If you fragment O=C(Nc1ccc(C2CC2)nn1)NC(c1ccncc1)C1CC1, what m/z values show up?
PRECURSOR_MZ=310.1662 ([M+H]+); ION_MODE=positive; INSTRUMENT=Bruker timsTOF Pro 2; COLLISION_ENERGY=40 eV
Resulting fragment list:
92.0503 (6); 115.0555 (5); 117.0580 (24); 119.0610 (10); 130.0658 (72); 132.0815 (24); 136.0879 (100); 162.0668 (15); 175.0875 (30)
